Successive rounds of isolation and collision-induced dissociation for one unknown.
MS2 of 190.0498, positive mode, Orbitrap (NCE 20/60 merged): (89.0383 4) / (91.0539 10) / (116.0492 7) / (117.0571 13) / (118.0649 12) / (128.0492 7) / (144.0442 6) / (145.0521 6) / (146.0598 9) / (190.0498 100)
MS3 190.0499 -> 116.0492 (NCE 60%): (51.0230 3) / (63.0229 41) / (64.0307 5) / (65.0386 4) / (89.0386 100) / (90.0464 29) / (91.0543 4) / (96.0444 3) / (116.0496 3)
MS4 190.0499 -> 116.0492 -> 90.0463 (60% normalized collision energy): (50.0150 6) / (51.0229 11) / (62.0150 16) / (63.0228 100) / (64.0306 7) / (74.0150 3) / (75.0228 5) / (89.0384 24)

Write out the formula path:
C10H8NO3+ -(C2H2O3)-> C8H6N+ -(CN)-> C7H6+
{"adduct": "[M+H]+", "formula": "C10H7NO3", "class": "Organoheterocyclic compounds > Quinolines and derivatives > Quinoline carboxylic acids", "smiles": "O=C(O)c1ccc(O)c2ncccc12"}
